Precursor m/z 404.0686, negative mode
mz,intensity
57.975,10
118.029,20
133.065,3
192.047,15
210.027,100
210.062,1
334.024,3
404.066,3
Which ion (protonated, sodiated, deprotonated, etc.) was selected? [M-H]-. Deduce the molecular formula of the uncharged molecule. C19H14F3N3O2S. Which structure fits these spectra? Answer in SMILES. CC1(C)C(=O)N(c2ccc(C#N)c(C(F)(F)F)c2)C(=S)N1c1ccc(O)cc1. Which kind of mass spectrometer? Orbitrap ID-X. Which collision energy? NCE 30%.
